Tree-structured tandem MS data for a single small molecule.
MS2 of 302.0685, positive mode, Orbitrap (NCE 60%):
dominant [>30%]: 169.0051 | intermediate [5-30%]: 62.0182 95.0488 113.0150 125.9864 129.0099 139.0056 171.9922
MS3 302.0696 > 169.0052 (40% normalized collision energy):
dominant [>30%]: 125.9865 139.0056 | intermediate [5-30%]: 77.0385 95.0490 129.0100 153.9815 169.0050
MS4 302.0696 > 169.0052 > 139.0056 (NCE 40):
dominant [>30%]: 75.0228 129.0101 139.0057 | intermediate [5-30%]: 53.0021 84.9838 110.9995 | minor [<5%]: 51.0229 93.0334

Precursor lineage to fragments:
C15H13ClN3O2+ -(C7H7N3)-> C8H6ClO2+
Adduct: [M+H]+
Formula: C15H12ClN3O2
Smiles: COc1ccc(Cl)cc1C(=O)Nc1nc2ccccc2[nH]1
